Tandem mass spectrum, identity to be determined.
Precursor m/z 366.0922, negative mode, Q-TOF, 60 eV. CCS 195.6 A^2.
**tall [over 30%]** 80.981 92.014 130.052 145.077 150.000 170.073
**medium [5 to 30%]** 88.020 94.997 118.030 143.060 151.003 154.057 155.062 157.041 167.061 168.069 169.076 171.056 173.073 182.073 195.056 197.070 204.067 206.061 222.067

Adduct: [M-H]-
Neutral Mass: 367.0991
Precursor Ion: C19H16N3O3S-
Formula: C19H17N3O3S
Rdbe: 13
Groups: amide, benzene ring, furan, thiazole
Smiles: CC(=O)Nc1cccc2c1CCN(C(=O)c1csc(-c3ccoc3)n1)C2
